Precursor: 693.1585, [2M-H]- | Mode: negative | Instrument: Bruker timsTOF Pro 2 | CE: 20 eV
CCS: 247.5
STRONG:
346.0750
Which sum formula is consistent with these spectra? C17H17NO5S. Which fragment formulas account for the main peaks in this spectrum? 346.0750 C17H16NO5S-. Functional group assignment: carboxylic acid; amide; sulfone; benzene ring. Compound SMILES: CS(=O)(=O)c1cccc(C(=O)NC(Cc2ccccc2)C(=O)O)c1.
